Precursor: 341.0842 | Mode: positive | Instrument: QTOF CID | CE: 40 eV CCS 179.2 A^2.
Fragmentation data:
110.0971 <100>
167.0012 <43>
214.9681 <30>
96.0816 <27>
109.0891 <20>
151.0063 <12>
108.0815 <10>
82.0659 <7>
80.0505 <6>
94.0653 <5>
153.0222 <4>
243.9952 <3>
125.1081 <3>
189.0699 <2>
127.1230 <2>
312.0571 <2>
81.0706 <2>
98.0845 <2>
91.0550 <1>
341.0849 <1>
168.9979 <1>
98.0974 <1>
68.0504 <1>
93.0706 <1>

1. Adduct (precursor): [M+H]+
2. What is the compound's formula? C14H17ClN4O2S
3. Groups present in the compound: secondary amine; sulfonamide; pyridine; pyrrolidine; aryl chloride
4. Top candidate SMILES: O=S(=O)(c1c[nH]c2ncc(Cl)cc12)N1CCC2(CCCN2)C1
